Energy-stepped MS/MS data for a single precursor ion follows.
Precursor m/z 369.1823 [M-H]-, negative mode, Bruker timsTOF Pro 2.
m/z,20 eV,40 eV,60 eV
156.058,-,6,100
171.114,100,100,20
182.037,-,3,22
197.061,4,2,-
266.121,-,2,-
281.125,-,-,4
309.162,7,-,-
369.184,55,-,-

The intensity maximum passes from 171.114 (C8H15N2O2-) at low energy to 156.058 (C11H8O-) at high energy.
formula	C21H26N2O4
smiles	c1ccc2ccc(OC)cc2c1CC(=O)N1CCC(N(C)CC(=O)O)CC1
name	2-({1-[2-(7-methoxynaphthalen-1-yl)acetyl]piperidin-4-yl}(methyl)amino)acetic acid
